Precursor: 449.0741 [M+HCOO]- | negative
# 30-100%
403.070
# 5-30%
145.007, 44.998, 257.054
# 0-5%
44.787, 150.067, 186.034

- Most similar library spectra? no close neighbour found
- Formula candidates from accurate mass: C15H15F3N4O4S (-1.8 ppm), C9H14F6N4O7 (-1.9 ppm), C14H21N4O4PS2 (+4.2 ppm), C13H14F6N4O2S (+4.3 ppm), C11H11F3N10O2S (+4.9 ppm); 121 CHNOPSFCl formulas within 5 ppm
- Molecular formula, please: C15H15F3N4O4S
- What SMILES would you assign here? Cn1cnc(S(=O)(=O)NC2CCN(c3cccc(OC(F)(F)F)c3)C2=O)c1
- Which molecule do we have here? 1-methyl-N-{2-oxo-1-[3-(trifluoromethoxy)phenyl]pyrrolidin-3-yl}-1H-imidazole-4-sulfonamide
- Which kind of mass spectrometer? Orbitrap ID-X
- Which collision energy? 15% (normalized)
